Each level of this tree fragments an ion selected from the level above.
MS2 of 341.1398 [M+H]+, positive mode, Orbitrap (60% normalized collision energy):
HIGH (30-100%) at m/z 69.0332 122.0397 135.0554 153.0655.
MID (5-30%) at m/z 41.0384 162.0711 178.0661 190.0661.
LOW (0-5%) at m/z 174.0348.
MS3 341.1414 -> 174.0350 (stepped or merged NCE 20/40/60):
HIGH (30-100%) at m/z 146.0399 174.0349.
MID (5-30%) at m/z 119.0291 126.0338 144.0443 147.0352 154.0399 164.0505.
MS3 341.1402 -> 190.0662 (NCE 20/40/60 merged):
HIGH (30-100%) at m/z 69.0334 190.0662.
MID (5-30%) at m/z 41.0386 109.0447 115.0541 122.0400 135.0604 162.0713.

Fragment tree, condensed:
C18H18FN4O2+ -(C8H13N3O)-> C10H5FNO+
C18H18FN4O2+ -(C7H9N3O)-> C11H9FNO+
Q: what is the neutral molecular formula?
C18H17FN4O2
Give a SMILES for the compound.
c1(CCNC(=O)c2n[nH]c3c2CCC3)coc(-c2ccc(F)cc2)n1
